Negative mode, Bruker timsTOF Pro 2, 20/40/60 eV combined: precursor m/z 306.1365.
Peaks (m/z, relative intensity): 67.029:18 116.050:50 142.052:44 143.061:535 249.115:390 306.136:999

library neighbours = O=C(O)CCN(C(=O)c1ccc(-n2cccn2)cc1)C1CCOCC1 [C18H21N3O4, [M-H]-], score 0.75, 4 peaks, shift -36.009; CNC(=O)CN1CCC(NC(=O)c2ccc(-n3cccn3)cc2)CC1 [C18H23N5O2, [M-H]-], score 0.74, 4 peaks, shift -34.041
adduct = [M-H]-
candidate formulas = C17H17N5O (+1.5 ppm), C14H23F2NO2S (+6.6 ppm), C10H22N5O4P (+9.2 ppm); 24 CHNOPSFCl formulas within 10 ppm
formula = C17H17N5O
fragments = 249.115 C15H13N4-, 143.061 C9H7N2-, 142.052 C9H6N2-
smiles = CNC(=O)c1cccnc1NCc1ccc(-n2cccn2)cc1
name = N-methyl-2-({[4-(1H-pyrazol-1-yl)phenyl]methyl}amino)pyridine-3-carboxamide
